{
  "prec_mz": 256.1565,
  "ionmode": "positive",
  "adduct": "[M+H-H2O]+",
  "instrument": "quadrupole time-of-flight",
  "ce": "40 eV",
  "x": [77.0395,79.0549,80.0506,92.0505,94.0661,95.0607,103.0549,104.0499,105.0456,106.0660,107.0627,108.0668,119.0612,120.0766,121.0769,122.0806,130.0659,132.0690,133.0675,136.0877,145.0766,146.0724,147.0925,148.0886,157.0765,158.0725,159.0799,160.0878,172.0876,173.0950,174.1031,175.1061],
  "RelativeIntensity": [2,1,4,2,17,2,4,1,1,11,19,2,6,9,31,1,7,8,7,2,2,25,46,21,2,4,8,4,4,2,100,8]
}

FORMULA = C14H19N5O
SMILES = Cc1cccc2c(NCCNC(=O)N(C)C)ncnc12
